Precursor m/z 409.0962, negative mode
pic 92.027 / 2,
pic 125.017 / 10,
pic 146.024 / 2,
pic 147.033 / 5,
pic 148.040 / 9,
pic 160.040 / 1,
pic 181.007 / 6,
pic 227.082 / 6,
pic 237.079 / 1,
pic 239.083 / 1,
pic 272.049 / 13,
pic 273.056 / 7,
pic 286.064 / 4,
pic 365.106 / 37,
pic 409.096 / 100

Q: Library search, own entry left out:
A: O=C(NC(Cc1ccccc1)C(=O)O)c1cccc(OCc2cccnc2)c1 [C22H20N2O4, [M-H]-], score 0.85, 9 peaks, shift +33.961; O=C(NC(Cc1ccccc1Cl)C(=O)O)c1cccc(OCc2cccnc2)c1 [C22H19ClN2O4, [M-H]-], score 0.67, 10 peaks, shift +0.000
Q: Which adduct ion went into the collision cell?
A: [M-H]-
Q: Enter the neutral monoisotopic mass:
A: 410.1033
Q: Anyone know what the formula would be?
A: C22H19ClN2O4
Q: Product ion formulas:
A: 365.106 C21H18ClN2O2-, 272.049 C15H11ClNO2-, 227.082 C13H11N2O2-, 148.040 C8H6NO2-, 125.017 C7H6Cl-
Q: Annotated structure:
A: O=C(NC(Cc1cccc(Cl)c1)C(=O)O)c1cccc(OCc2cccnc2)c1
Q: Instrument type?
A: Bruker timsTOF Pro 2
Q: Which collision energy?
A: 20/40/60 eV combined
Q: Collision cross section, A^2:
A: 190.9
